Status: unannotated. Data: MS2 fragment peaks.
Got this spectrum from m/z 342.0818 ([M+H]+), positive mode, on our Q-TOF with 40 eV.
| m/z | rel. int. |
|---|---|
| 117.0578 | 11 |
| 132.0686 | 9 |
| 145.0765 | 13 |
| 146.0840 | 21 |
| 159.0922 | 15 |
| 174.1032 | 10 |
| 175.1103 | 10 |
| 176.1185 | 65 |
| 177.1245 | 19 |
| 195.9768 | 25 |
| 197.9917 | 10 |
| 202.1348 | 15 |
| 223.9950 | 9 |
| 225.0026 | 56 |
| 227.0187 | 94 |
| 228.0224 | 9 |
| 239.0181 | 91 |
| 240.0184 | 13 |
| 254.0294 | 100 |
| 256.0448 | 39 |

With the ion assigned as [M+H]+, the free molecule has mass 342.0818 - 1.0073 = 341.0745.
Allowing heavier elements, C14H20BrN3O2 fits at +1.9 ppm (RDBE 6).
Formulas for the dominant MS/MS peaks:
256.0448 C10H15BrN3+, loss of C4H6O2
254.0294 C10H13BrN3+, loss of C4H8O2
239.0181 C10H12BrN2+, loss of C4H9NO2
227.0187 C9H12BrN2+, loss of C5H9NO2
225.0026 C9H10BrN2+, loss of C5H11NO2
195.9768 C8H7BrN+, loss of C6H14N2O2
176.1185 C10H14N3+, loss of C4H7BrO2
159.0922 C10H11N2+, loss of C4H10BrNO2
146.0840 C9H10N2+, loss of C5H11BrNO2
Matched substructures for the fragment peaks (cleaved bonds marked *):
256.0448 *N1CCc2c(Br)cnc(N(C)C)c2C1
254.0294 *N1CCc2c(Br)cnc(N(C)C)c2C1
239.0181 *CCc1c(Br)cnc(N(C)C)c1C*
176.1185 *c1cnc(N(C)C)c2c1CCN(*)C2
Correct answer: COC(C)C(=O)N1CCc2c(Br)cnc(N(C)C)c2C1 with formula C14H20BrN3O2
This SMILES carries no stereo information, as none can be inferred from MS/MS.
